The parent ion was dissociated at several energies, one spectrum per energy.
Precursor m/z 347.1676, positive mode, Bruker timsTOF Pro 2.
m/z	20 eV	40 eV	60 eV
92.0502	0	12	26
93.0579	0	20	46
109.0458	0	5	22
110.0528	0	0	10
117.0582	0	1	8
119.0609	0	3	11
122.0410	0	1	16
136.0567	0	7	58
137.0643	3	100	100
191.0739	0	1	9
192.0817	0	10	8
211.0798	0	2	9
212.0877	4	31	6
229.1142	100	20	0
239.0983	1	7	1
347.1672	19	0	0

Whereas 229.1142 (C14H14FN2+) is the most intense fragment under gentle conditions, 137.0643 (C8H8FN+) prevails under harsh ones.
Question: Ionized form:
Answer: [M+H]+
Question: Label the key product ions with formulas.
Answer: 229.1142 C14H14FN2+, 212.0877 C14H11FN+, 192.0817 C14H10N+, 137.0643 C8H8FN+, 136.0567 C8H7FN+, 122.0410 C7H5FN+, 119.0609 C7H7N2+, 109.0458 C7H6F+
Question: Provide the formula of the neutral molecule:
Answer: C21H19FN4
Question: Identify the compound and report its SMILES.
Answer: Fc1ccc(C(Cn2cnc3ccccc32)NCc2ccccn2)cc1
